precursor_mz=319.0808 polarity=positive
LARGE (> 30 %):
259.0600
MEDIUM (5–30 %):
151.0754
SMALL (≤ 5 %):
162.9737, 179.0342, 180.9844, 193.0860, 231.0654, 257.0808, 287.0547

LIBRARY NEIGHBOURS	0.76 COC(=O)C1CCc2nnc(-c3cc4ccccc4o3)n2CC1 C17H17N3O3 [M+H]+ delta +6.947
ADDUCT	[M+H]+
CANDIDATE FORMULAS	C12H18F4OS2 (0.0 ppm), C11H15ClN4O5 (+1.3 ppm), C16H14O7 (-1.3 ppm), C7H16F2N6O2S2 (-2.8 ppm), C9H20ClFN4OS2 (-5.0 ppm); 42 CHNOPSFCl formulas within 5 ppm
FORMULA	C16H14O7
PRECURSOR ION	C16H15O7+
FRAGMENTS	259.0600 C14H11O5+
RDBE	10
NP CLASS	Polyketides; Xanthones
NAME	AGI-B4
SMILES	COC(=O)C1c2c(oc3cc(CO)cc(O)c3c2=O)C=CC1O
REPORTED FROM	Aspergillus sydowii
INSTRUMENT	Orbitrap ID-X
COLLISION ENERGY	NCE 30
